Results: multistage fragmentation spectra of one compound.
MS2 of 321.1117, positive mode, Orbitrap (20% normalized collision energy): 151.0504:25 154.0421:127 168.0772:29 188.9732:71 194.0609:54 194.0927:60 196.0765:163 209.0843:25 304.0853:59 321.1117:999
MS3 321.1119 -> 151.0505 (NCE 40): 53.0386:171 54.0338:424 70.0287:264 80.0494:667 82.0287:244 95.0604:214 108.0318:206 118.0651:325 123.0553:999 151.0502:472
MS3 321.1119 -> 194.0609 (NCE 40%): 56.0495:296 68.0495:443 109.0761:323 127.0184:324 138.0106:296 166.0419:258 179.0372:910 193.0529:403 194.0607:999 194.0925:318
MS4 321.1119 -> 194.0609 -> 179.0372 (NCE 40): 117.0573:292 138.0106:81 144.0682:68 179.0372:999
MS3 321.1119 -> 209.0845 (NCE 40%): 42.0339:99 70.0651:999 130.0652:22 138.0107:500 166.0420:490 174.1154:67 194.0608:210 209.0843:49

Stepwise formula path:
C15H18ClN4O2+ -(C8H11ClN2)-> C7H7N2O2+
C15H18ClN4O2+ -(C4H4N2O2)-> C11H14ClN2+
Q: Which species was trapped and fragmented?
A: [M+H]+
Q: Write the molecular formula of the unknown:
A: C15H17ClN4O2
Q: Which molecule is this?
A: 6-{[4-(4-chlorophenyl)-1-piperazinyl]methyl}-2,4(1H,3H)-pyrimidinedione
Q: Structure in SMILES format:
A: O=c1cc(CN2CCN(c3ccc(Cl)cc3)CC2)[nH]c(=O)[nH]1
